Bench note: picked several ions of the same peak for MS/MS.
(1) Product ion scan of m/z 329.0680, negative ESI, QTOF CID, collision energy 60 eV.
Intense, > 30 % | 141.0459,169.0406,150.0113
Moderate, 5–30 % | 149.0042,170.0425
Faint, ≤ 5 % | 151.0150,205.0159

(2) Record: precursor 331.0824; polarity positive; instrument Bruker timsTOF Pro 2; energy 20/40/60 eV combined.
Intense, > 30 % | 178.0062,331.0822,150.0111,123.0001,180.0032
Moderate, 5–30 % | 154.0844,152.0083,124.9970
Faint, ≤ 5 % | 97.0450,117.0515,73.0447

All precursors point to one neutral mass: 330.0753 from 329.0680 as [M-H]-, 330.0751 from 331.0824 as [M+H]+.
- Suggest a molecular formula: C15H14ClF3N2O
- Peak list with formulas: from the [M+H]+ precursor, 178.0062 C9H5ClNO+, 154.0844 C6H11F3N+, 117.0515 C6H7F2+, 97.0450 C6H6F+
- Structure, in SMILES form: O=C(c1[nH]c2ccccc2c1Cl)N1CC(CCC(F)(F)F)C1
- Compound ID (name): 3-chloro-2-[3-(3,3,3-trifluoropropyl)azetidine-1-carbonyl]-1H-indole
